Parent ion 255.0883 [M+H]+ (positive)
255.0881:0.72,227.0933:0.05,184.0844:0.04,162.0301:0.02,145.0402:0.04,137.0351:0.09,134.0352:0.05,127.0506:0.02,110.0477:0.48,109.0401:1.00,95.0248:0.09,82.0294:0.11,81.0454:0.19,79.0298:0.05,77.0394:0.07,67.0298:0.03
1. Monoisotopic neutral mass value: 254.0804
2. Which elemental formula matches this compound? C13H10N4O2
3. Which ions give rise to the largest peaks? 110.0477 C5H6N2O+, 109.0401 C5H5N2O+, 81.0454 C4H5N2+
4. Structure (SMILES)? COc1cncc(-c2nc(-c3ccccc3)no2)n1
5. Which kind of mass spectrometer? Bruker timsTOF Pro 2
6. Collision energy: 20/40/60 eV combined
7. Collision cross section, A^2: 164.1
